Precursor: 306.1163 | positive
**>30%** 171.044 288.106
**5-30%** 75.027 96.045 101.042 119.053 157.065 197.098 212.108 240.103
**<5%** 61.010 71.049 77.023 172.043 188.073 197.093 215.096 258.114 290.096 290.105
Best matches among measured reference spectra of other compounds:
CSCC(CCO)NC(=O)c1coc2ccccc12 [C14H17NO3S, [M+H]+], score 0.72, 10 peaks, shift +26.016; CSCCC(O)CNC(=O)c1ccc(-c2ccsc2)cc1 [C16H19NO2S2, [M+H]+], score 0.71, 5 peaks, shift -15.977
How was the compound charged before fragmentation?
[M+H]+
Formula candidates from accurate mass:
C16H19NO3S (+1.5 ppm), C11H14F3N5O2 (-3.1 ppm), C15H22Cl2FN (-7.6 ppm), C10H19ClF3N3O2 (-9.1 ppm), C14H18F3NOS (+9.5 ppm); 38 CHNOPSFCl formulas within 10 ppm
What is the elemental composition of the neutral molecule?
C16H19NO3S
SMILES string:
c1coc(C(=O)NC(C)C(CO)SC)c1-c1ccccc1
Which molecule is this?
N-[4-hydroxy-3-(methylsulfanyl)butan-2-yl]-3-phenylfuran-2-carboxamide
Instrument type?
Bruker timsTOF Pro 2
Energy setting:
20 eV
Collision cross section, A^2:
168.8
